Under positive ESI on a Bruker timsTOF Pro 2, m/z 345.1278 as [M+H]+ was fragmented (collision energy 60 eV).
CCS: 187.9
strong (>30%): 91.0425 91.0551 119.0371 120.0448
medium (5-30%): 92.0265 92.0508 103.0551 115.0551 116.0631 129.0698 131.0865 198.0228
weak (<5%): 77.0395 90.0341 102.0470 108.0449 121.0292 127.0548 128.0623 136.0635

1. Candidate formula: C18H20N2O3S
2. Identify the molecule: 4-methanesulfonamido-N-[(1-phenylcyclopropyl)methyl]benzamide
3. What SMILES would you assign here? CS(=O)(=O)Nc1ccc(C(=O)NCC2(c3ccccc3)CC2)cc1
